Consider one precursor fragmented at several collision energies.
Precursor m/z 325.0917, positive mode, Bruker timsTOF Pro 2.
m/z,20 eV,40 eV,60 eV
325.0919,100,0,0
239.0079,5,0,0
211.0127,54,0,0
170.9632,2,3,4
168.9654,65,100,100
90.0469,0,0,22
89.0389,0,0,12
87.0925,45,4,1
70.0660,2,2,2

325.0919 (C15H22BrN2O+) dominates at low energy and 168.9654 (C7H6Br+) at high energy.
adduct	[M+H]+
fragments	211.0127 C10H12Br+; 168.9654 C7H6Br+; 90.0469 C7H6+; 89.0389 C7H5+; 87.0925 C4H11N2+
formula	C15H21BrN2O
smiles	CCC(Cc1ccccc1Br)C(=O)N1CCC(N)C1
